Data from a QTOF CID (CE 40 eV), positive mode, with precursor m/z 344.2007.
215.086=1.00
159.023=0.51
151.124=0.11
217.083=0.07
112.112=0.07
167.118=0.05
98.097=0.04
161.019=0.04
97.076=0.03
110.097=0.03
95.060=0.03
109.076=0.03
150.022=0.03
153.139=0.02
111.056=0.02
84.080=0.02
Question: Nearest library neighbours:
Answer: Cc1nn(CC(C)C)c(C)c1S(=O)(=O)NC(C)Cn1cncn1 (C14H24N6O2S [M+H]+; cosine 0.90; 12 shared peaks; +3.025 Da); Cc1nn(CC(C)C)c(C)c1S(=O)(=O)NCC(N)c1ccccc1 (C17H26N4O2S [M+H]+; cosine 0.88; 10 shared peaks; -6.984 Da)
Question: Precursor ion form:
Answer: [M+H]+
Question: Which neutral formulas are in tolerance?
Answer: C16H29N3O3S (+1.3 ppm), C18H30ClNO3 (+5.8 ppm), C12H31ClN5O2P (+8.8 ppm); 35 CHNOPSFCl formulas within 10 ppm
Question: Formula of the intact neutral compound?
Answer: C16H29N3O3S
Question: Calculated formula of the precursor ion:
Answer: C16H30N3O3S+
Question: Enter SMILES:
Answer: CC(C)Cn1nc(C)c(S(=O)(=O)N2CCCC(C(C)O)C2)c1C
